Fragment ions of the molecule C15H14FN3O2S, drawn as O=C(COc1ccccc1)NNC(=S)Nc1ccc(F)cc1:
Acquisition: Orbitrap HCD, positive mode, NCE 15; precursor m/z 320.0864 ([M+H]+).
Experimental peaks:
[
#1 73.039(50.6) "C2H5N2O+"
#2 112.055(3.0) "C6H7FN+"
#3 149.071(5.8) "C8H9N2O+"
#4 154.012(3.4) "C7H5FNS+"
#5 167.081(100.0) "C8H11N2O2+"
#6 198.050(2.5) "C8H9FN3S+"
#7 209.038(10.6) "C9H9N2O2S+"
#8 320.085(9.5) "C15H15FN3O2S+"
]
